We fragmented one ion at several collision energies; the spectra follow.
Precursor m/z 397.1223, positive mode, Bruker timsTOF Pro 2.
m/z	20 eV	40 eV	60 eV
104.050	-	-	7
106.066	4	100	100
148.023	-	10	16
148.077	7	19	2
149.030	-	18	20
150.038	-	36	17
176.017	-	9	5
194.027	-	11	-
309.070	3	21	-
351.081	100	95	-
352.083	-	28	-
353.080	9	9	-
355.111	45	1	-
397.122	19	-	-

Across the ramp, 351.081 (C19H15N2O3S+) is the base peak at the low end and 106.066 (C7H8N+) at the high end.
Question: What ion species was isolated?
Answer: [M+H]+
Question: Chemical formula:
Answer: C21H20N2O4S
Question: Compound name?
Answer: ethyl 5-[2-(4-acetamidophenyl)acetamido]-1-benzothiophene-2-carboxylate
Question: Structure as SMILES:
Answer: CCOC(=O)c1cc2cc(NC(=O)Cc3ccc(NC(C)=O)cc3)ccc2s1
